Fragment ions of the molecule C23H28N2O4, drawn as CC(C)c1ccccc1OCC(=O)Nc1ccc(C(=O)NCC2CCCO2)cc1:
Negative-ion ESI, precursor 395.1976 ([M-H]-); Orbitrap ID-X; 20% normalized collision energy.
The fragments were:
395.1967 100
220.0970 14
337.1913 13
135.0809 7
